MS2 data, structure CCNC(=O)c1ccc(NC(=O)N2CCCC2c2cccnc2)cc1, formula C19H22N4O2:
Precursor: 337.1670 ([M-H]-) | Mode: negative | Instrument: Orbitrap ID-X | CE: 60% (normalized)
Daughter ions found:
strong (>30%): 41.9980 [CNO-] 92.0500 [C6H6N-] 118.0293 [C7H4NO-]
medium (5-30%): 117.0452 [C7H5N2-] 119.0609 [C7H7N2-] 143.0610 [C9H7N2-] 145.0763 [C9H9N2-]
